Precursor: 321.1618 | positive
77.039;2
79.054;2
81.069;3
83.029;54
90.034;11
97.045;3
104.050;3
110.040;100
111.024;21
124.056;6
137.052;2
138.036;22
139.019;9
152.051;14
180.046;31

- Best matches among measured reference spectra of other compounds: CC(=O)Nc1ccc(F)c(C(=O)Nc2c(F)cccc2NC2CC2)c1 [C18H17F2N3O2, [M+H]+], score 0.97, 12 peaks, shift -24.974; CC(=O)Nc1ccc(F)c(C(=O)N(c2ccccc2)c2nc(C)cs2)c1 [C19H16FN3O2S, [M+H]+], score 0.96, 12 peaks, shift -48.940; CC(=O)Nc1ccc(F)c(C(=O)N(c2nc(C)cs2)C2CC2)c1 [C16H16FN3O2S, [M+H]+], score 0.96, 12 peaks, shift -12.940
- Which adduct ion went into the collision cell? [M+H]+
- Composition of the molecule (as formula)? C17H21FN2O3
- Best-matching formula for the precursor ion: C17H22FN2O3+
- Any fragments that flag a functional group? 77.039 = phenyl
- Record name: N-[4-fluoro-3-(octahydro-2H-1,4-benzoxazine-4-carbonyl)phenyl]acetamide
- Structure, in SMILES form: CC(=O)Nc1ccc(F)c(C(=O)N2CCOC3CCCCC32)c1
- Instrument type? Bruker timsTOF Pro 2
- Which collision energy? 60 eV
- CCS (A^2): 174.6
